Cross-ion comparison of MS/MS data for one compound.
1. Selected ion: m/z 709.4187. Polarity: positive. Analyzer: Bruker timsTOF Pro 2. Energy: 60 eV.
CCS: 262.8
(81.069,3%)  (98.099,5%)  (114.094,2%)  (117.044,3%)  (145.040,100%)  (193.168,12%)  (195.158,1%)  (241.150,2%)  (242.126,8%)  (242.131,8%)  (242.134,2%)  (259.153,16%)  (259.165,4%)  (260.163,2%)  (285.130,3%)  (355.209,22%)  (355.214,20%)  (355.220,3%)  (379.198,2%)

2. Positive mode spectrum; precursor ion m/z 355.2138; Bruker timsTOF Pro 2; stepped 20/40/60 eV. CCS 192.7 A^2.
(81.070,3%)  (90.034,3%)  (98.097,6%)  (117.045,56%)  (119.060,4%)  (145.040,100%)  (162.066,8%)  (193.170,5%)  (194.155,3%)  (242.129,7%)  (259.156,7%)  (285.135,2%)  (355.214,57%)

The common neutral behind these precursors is 354.2057 from 709.4187 as [2M+H]+, 354.2065 from 355.2138 as [M+H]+.
Formula	C20H26N4O2
Fragments	from the [M+H]+ precursor, 259.156 C14H19N4O+; 242.129 C14H16N3O+; 162.066 C8H8N3O+; 145.040 C8H5N2O+; 117.045 C7H5N2+
Smiles	CC1(CC(=O)NC2CCCCC2NC(=O)c2cnc3cc[nH]c3c2)CC1
